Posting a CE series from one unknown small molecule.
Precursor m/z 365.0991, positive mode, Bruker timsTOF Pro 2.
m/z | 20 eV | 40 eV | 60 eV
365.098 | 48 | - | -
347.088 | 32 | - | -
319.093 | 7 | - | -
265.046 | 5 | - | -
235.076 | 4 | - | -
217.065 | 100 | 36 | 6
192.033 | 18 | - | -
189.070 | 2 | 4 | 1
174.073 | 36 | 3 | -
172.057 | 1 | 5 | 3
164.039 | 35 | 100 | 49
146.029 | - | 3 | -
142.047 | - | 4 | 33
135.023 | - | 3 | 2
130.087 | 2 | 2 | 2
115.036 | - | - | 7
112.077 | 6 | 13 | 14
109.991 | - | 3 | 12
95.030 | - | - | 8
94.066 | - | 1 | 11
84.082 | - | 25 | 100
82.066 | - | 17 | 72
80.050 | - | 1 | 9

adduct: [M+H]+
formula: C14H18F2N2O5S
smiles: O=C(O)C1CCN(S(=O)(=O)NCCOc2ccc(F)cc2F)CC1
